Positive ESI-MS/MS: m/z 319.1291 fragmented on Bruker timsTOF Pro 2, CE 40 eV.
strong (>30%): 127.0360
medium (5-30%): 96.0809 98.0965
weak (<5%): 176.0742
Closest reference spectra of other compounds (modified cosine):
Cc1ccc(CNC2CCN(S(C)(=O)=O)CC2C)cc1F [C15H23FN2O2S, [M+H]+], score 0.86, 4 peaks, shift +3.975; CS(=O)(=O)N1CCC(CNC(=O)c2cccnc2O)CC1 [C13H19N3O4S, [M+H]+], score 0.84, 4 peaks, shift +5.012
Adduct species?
[M+H]+
What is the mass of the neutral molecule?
318.1214
Which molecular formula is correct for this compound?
C14H20F2N2O2S
Annotated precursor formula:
C14H21F2N2O2S+
What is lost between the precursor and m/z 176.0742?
C7H7F2N
Structural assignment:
CC1CN(S(C)(=O)=O)CCC1NCc1ccc(F)cc1F
State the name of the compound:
N-[(2,4-difluorophenyl)methyl]-1-methanesulfonyl-3-methylpiperidin-4-amine
